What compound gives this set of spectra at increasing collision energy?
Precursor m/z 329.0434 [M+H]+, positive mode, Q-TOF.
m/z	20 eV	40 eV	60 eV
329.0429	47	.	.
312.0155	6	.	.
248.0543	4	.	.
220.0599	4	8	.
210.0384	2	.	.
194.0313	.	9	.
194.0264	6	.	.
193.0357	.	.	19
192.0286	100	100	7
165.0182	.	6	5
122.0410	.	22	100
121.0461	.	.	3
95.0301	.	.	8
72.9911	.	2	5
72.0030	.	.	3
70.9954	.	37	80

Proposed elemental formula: C13H13FN2O3S2. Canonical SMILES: CC(C(N)=O)S(=O)(=O)Cc1csc(-c2ccc(F)cc2)n1. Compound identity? 2-{[2-(4-fluorophenyl)-1,3-thiazol-4-yl]methanesulfonyl}propanamide.
